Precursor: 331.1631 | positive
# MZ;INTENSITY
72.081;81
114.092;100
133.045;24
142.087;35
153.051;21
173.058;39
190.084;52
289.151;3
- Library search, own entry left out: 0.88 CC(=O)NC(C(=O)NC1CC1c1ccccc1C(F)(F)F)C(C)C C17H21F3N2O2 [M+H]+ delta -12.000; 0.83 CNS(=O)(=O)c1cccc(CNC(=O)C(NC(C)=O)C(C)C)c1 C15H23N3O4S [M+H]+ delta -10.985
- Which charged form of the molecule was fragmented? [M+H]+
- Formulas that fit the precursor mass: C16H21F3N2O2 (+0.9 ppm), C16H27ClN2OS (+7.8 ppm), C18H28ClFS (-7.9 ppm), C15H27N2O2PS (+8.3 ppm), C11H28ClN4O3P (-8.9 ppm); 46 CHNOPSFCl formulas within 10 ppm
- Anyone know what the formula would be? C16H21F3N2O2
- Fragment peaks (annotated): 190.084 C9H11F3N+, 173.058 C9H8F3+, 153.051 C9H7F2+, 142.087 C7H12NO2+, 133.045 C9H6F+, 114.092 C6H12NO+, 72.081 C4H10N+
- Key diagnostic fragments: 72.081 = valine immonium
- Identify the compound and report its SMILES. CC(=O)NC(C(=O)NCCc1ccc(C(F)(F)F)cc1)C(C)C
- Instrument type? Bruker timsTOF Pro 2
- CE: stepped 20/40/60 eV
- CCS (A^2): 171.0
